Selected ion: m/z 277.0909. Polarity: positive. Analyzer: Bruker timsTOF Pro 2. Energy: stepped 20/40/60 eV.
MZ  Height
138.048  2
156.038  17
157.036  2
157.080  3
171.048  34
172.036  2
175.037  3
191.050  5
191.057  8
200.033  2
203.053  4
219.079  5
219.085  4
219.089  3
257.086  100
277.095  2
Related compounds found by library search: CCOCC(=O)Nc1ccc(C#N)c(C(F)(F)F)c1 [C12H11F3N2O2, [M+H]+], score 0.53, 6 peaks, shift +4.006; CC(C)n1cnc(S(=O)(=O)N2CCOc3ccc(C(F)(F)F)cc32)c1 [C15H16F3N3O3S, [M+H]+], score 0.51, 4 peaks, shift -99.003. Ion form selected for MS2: [M+H]+. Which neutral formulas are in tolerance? C10H11F3N4O2 (+0.8 ppm), C13H10F2N4O (+4.9 ppm), C13H18F2S2 (+6.6 ppm); 33 CHNOPSFCl formulas within 10 ppm. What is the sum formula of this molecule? C10H11F3N4O2. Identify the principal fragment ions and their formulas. 257.086 C10H11F2N4O2+; 219.085 C8H10F3N4+; 191.057 C8H7N4O2+. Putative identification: 5-(ethoxymethyl)-3-[1-methyl-3-(trifluoromethyl)-1H-pyrazol-4-yl]-1,2,4-oxadiazole. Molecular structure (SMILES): CCOCc1nc(-c2cn(C)nc2C(F)(F)F)no1.
